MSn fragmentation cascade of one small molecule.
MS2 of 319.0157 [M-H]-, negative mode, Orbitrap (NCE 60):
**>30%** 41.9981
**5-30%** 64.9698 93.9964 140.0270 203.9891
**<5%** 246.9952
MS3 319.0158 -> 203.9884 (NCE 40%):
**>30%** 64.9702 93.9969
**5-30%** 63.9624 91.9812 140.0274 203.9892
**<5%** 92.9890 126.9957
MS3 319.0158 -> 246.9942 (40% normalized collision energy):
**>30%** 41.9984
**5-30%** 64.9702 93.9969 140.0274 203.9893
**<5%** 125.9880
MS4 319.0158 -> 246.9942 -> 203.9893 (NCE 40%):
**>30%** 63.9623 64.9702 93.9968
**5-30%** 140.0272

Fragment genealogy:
C11H12ClN2O5S- -(C4H5NO3)-> C7H7ClNO2S-
C11H12ClN2O5S- -(C3H4O2)-> C8H8ClN2O3S- -(CHNO)-> C7H7ClNO2S-
Neutral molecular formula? C11H13ClN2O5S. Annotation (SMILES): CN(CCC(=O)O)S(=O)(=O)c1cc(Cl)cc(C(N)=O)c1.
